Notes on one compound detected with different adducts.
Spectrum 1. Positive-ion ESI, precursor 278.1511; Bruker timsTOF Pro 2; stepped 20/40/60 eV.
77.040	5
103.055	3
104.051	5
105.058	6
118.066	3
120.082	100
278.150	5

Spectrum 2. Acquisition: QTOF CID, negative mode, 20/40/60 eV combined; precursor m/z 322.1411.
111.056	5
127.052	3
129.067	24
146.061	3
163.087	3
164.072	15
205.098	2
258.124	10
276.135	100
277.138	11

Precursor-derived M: 277.1438 from 278.1511 as [M+H]+; 277.1429 from 322.1411 as [M+HCOO]-.
- What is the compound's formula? C14H19N3O3
- Formula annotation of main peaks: from the [M+HCOO]- precursor, 276.135 C14H18N3O3-; 258.124 C14H16N3O2-; 146.061 C9H8NO-; 129.067 C5H9N2O2-; 111.056 C5H7N2O-
- Candidate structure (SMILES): N(C)(CC(=O)N1CC(O)CC1C(N)=O)c1ccccc1
